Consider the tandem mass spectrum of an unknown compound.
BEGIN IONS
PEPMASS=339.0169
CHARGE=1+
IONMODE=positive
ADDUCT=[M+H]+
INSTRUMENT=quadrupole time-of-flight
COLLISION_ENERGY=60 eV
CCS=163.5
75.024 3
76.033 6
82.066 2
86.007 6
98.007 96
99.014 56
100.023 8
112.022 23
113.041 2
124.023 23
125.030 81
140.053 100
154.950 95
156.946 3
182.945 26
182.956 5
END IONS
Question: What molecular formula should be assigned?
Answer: C14H15BrN2OS
Question: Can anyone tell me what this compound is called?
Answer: 2-bromo-N-[2-(1,3-thiazol-2-yl)butan-2-yl]benzamide
Question: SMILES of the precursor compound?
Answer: CCC(C)(NC(=O)c1ccccc1Br)c1nccs1
